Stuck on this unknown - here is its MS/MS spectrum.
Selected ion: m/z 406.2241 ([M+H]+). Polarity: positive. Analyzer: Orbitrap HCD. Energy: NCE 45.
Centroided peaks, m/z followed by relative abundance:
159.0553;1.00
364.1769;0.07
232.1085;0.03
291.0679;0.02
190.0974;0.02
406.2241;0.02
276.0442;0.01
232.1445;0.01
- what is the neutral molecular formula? C23H27N5O2
- What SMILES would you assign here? Cc1nc2ccc(C(=O)N3CCC4(CC3)CC(=O)c3c(cnn3C(C)C)C4)cc2[nH]1
